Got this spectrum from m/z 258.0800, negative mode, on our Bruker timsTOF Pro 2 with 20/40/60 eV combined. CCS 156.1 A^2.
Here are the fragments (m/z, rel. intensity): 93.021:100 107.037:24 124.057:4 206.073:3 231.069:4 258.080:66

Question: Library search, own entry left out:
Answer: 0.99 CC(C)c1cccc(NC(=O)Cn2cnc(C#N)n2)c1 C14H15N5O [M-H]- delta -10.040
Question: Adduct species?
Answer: [M-H]-
Question: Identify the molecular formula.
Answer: C12H10FN5O
Question: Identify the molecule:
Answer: 2-(3-cyano-4H-1,2,4-triazol-4-yl)-N-(3-fluoro-4-methylphenyl)acetamide
Question: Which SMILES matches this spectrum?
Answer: C(=O)(Cn1cnnc1C#N)Nc1ccc(C)c(F)c1
